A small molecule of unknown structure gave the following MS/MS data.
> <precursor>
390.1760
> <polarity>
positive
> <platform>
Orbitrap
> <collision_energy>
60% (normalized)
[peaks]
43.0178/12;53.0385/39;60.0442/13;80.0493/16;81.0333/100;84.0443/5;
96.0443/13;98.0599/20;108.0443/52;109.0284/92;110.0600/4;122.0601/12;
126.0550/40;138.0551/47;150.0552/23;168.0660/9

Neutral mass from [M+H]+: 390.1760 - 1.0073 = 389.1687 Da.
Tolerance 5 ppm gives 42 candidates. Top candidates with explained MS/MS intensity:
C17H27NO9 +0.4 ppm, 100%
C12H24N9O4P -0.4 ppm, 100%
C13H24ClN9O3 -0.9 ppm, 100%
C18H31NO4S2 -1.9 ppm, 100%
C18H23N5O5 -3.1 ppm, 100%
Both C17H27NO9 and C18H23N5O5 account for the product ions equally. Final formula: C17H27NO9 (+0.4 ppm, RDBE 5).
Annotated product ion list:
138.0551 C7H8NO2+, loss of C10H20O7
126.0550 C6H8NO2+, loss of C11H20O7
109.0284 C6H5O2+, loss of C11H23NO7
108.0443 C6H6NO+, loss of C11H22O8
81.0333 C5H5O+, loss of C12H23NO8
Record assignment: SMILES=CC(=O)NC1C(OC(C)C)OC(COC(C)=O)C(OC(C)=O)C1OC(C)=O; formula=C17H27NO9
